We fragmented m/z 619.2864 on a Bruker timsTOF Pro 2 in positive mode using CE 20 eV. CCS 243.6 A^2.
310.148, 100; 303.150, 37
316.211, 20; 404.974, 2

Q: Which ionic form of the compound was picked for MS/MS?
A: [2M+H]+
Q: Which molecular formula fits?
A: C16H23NO3S
